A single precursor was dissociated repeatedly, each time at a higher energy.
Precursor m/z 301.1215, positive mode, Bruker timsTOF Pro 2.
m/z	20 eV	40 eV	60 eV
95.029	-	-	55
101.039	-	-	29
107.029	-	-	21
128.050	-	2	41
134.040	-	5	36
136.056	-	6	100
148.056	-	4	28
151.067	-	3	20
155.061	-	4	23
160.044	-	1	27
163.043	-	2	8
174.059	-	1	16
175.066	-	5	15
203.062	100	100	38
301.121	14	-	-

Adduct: [M+H]+
Fragments: 203.062 C11H8FN2O+; 175.066 C10H8FN2+; 174.059 C10H7FN2+; 160.044 C9H5FN2+; 155.061 C10H7N2+; 95.029 C6H4F+
Formula: C14H13FN6O
Smiles: Cc1c(C(=O)Nc2nncn2C)cnn1-c1ccccc1F
